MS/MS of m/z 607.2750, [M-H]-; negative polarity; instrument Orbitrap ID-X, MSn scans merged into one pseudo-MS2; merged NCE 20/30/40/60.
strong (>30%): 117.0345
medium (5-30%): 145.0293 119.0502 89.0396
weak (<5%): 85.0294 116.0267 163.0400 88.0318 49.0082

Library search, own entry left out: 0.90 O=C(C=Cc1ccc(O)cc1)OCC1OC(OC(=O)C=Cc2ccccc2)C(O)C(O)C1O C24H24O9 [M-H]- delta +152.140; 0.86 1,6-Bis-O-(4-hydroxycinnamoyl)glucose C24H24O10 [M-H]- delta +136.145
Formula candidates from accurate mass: C31H44O12 (-1.6 ppm), C26H46F5N2O4PS (-2.2 ppm), C28H44F3N2O7P (-2.5 ppm), C29H49FO8S2 (-5.0 ppm); 270 CHNOPSFCl formulas within 5 ppm
Proposed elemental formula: C31H44O12
Formula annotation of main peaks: 145.0293 C9H5O2-; 119.0502 C8H7O-; 117.0345 C8H5O-
What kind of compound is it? Lipids and lipid-like molecules > Prenol lipids > Terpene glycosides
Putative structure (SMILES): CC(C)=CCCC(C)=CCOC1OC(CO)C(OC(=O)C=Cc2ccc(O)cc2)C(OC2OC(C)C(O)C(O)C2O)C1O
What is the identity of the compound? ligurobustoside C
Most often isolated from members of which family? Oleaceae
